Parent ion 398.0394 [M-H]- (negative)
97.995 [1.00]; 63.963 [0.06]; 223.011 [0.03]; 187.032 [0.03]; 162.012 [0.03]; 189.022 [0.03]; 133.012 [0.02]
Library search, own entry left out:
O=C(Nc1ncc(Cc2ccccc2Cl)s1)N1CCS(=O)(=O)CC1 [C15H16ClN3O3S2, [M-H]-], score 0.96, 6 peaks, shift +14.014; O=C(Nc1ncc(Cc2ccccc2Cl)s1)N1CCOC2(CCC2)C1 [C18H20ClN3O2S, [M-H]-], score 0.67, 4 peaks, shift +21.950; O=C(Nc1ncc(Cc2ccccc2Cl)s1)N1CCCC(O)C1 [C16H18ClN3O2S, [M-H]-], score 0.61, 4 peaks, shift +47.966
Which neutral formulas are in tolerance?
C10H19ClN7O2PS2 (-0.3 ppm), C12H18Cl2F3NO6 (+0.9 ppm), C16H18ClN3O3S2 (-2.8 ppm), C20H7ClFN7 (+7.8 ppm); 211 CHNOPSFCl formulas within 10 ppm
Best-fit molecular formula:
C16H18ClN3O3S2
The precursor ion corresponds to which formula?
C16H17ClN3O3S2-
What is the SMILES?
CC1CN(C(=O)Nc2ncc(Cc3ccccc3Cl)s2)CCS1(=O)=O
MS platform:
Bruker timsTOF Pro 2
Which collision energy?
60 eV
CCS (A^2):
197.6
